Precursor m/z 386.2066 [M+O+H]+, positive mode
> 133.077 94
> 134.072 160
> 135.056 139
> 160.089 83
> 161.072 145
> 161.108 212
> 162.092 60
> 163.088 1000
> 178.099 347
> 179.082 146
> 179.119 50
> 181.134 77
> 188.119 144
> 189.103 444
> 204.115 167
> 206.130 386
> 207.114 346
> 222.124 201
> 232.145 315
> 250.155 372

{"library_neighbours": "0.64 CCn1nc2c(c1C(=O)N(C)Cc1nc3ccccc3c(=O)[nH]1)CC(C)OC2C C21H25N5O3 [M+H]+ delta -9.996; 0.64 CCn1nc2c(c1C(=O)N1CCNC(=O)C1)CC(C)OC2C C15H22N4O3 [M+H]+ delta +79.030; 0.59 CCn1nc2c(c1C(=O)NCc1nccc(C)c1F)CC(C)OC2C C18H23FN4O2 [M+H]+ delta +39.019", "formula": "C21H27N3O3", "fragments": "206.130 C11H16N3O+; 189.103 C11H13N2O+; 163.088 C9H11N2O+", "smiles": "CCn1nc2c(c1C(=O)N1CCOc3ccc(C)cc3C1)CC(C)OC2C", "instrument": "Bruker timsTOF Pro 2", "collision_energy": "40 eV", "ccs": "197.1"}
